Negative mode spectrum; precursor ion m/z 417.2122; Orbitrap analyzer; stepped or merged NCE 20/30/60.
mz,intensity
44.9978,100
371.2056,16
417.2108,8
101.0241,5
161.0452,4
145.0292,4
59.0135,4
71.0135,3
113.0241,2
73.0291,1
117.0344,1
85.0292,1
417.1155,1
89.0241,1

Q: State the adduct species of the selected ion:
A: [M+HCOO]-
Q: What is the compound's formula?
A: C19H32O7
Q: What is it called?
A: 3,5,5-Trimethyl-4-[3-(beta-D-glucopyranosyloxy)butyl]-2-cyclohexene-1-one
Q: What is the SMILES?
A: CC1=CC(=O)CC(C)(C)C1CCC(C)OC1OC(CO)C(O)C(O)C1O
Q: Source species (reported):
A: Epimedium sagittatum, Epimedium grandiflorum
